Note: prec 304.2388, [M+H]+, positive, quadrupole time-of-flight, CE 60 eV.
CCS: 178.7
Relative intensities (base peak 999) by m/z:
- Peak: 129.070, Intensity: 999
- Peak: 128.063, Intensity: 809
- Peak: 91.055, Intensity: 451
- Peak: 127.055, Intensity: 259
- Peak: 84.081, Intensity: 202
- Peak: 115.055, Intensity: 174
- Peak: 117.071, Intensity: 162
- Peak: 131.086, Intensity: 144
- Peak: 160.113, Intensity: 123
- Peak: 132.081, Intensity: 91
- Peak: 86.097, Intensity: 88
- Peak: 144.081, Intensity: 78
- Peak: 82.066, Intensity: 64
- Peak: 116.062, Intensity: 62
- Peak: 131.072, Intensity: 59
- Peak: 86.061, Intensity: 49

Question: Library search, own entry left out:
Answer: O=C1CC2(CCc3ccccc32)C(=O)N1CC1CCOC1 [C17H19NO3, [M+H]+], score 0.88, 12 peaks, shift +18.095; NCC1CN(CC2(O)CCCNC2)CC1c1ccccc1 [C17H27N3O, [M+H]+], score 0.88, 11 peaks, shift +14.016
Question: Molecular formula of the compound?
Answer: C18H29N3O
Question: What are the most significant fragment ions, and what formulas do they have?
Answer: 129.070 C10H9+, 128.063 C10H8+, 91.055 C7H7+
Question: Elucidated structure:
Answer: c1(C2CN(CC(O)CN(C)C3CC3)CC2CN)ccccc1
